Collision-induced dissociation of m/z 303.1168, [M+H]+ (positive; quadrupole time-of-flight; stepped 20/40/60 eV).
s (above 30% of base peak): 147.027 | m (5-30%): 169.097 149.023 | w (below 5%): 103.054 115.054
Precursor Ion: C16H19N2O2S+
Formula: C16H18N2O2S
Smiles: CN1CC(C(=O)N(C)Cc2csc3ccccc23)CC1=O
